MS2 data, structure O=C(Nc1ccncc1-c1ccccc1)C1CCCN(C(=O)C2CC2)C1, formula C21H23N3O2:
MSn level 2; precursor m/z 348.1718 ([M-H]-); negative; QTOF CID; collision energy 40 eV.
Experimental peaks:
HIGH: m/z 169.0772 [C11H9N2-], 110.0603 [C6H8NO-], 348.1719 [C21H22N3O2-], 280.1454 [C17H18N3O-]
MID: m/z 84.0448 [C4H6NO-], 152.1079 [C9H14NO-]
LOW: m/z 83.0489 [C5H7O-], 85.0286, 167.0623 [C11H7N2-], 166.0875 [C9H12NO2-]
